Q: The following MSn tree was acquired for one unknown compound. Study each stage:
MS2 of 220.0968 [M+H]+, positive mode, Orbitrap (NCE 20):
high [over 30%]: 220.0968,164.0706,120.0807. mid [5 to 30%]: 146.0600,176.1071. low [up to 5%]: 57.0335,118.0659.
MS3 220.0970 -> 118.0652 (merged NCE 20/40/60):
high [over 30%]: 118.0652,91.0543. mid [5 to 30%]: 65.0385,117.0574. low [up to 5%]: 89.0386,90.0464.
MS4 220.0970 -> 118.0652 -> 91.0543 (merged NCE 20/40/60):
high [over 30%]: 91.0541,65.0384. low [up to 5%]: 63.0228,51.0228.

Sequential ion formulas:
C12H14NO3+ -(C4H6O3)-> C8H8N+ -(CHN)-> C7H7+
1. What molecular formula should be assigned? C12H13NO3
2. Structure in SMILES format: c1cc(C(=O)O)cc2c1N(C(=O)CC)CC2
3. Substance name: 1-Propionylindoline-5-carboxylic acid
